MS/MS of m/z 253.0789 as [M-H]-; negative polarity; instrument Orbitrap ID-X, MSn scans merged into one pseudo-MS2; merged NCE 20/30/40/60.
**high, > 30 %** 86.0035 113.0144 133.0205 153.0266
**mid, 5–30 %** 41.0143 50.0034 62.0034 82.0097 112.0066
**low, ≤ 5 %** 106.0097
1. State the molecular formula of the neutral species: C12H12F2N2O2
2. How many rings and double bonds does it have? 7
3. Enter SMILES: CC(C)C(C(=O)O)n1cnc2cc(F)c(F)cc21
4. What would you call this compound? 2-(5,6-difluoro-1H-1,3-benzodiazol-1-yl)-3-methylbutanoic acid
